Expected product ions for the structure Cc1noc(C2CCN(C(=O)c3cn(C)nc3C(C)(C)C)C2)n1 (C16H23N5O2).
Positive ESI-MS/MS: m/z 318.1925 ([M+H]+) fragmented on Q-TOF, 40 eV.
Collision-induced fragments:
> 30 %: 165.1031 [C9H13N2O+]
5–30 %: 109.0403 [C5H5N2O+],123.0561 [C6H7N2O+],147.0928 [C9H11N2+]
≤ 5 %: 82.0295 [C4H4NO+],150.0791
Ion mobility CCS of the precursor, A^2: 178.8
